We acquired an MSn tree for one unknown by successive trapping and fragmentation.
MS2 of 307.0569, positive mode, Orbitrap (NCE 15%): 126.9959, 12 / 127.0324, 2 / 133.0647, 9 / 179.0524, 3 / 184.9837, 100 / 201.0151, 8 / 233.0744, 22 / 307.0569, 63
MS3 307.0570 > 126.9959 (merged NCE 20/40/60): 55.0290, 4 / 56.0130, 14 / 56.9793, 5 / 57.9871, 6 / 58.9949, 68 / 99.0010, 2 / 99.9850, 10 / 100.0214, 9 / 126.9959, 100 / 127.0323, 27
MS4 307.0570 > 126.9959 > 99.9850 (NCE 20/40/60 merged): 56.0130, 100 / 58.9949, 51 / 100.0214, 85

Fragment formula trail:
C14H15N2O2S2+ -(C10H12OS)-> C4H3N2OS+ -(CHN)-> C3H2NOS+
{"adduct": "[M+H]+", "formula": "C14H14N2O2S2", "smiles": "CCOc1ccccc1C1SCC(=O)N1c1nccs1"}
